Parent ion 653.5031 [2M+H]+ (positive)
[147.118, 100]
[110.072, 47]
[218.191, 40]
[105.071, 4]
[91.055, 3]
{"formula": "C20H30N4", "precursor_ion": "C40H61N8+", "diagnostic_ions": "91.055 = benzyl/tropylium", "rdbe": "8", "groups": "secondary amine; benzene ring", "name": "(2-methyl-1-{5H,6H,7H-pyrrolo[2,1-c][1,2,4]triazol-3-yl}propyl)({[4-(2-methylpropyl)phenyl]methyl})amine", "smiles": "CC(C)Cc1ccc(CNC(c2nnc3n2CCC3)C(C)C)cc1", "instrument": "Bruker timsTOF Pro 2", "collision_energy": "60 eV", "ccs": "263.2"}
